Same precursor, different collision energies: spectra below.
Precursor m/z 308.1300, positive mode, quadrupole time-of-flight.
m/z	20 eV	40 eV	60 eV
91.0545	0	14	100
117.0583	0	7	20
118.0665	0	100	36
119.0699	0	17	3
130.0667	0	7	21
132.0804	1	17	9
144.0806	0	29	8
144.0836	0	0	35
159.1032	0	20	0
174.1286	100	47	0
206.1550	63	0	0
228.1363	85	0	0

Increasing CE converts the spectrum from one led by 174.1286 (C12H16N+) to one led by 91.0545 (C7H7+).
{"adduct": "[M+Na]+", "formula": "C14H23NO3S", "smiles": "CCC(C)(CNc1ccccc1CS(C)(=O)=O)OC"}
